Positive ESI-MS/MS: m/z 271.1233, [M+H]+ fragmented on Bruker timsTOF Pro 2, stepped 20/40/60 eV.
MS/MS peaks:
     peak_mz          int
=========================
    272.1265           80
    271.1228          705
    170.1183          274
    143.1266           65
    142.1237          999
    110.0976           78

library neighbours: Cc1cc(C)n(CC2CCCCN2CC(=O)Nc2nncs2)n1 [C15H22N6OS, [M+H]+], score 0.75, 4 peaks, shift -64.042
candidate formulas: C19H14N2 (+1.2 ppm), C11H18N4O2S (+3.6 ppm), C9H20FN2O4P (+5.7 ppm), C6H19ClN8S (+6.8 ppm), C13H16F2N2O2 (-7.3 ppm); 25 CHNOPSFCl formulas within 10 ppm
formula: C11H18N4O2S
smiles: COCC1CCCN(CC(=O)Nc2nncs2)C1
name: 2-[3-(methoxymethyl)piperidin-1-yl]-N-(1,3,4-thiadiazol-2-yl)acetamide
